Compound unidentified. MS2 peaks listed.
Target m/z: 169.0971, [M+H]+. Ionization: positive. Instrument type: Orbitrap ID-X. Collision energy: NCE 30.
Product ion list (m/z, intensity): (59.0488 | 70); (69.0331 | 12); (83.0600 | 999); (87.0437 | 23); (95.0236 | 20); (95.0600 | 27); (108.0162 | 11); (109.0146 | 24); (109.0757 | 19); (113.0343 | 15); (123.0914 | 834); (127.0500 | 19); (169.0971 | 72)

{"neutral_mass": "168.0899", "formula": "C8H12N2O2", "rdbe": "4", "groups": "carboxylic acid, pyrazole", "smiles": "Cc1ccn(C(C)(C)C(=O)O)n1"}
